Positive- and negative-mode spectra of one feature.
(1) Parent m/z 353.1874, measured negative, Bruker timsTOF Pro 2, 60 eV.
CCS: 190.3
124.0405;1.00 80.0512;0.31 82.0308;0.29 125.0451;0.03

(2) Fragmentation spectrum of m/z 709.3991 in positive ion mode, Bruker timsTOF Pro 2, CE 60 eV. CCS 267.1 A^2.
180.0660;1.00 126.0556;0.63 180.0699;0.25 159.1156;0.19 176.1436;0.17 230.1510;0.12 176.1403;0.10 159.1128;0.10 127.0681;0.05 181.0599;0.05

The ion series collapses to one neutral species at 354.1947 from 353.1874 as [M-H]-, 354.1959 from 709.3991 as [2M+H]+.
1. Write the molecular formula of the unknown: C21H26N2O3
2. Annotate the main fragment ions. from the [M-H]- precursor, 124.0405 C6H6NO2-, 82.0308 C4H4NO-, 80.0512 C5H6N-
3. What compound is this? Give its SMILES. C1CCCN(C(=O)CCn2c(C)cc(O)cc2=O)C1c1ccc(C)cc1
4. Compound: 4-hydroxy-6-methyl-1-{3-[2-(4-methylphenyl)piperidin-1-yl]-3-oxopropyl}-1,2-dihydropyridin-2-one
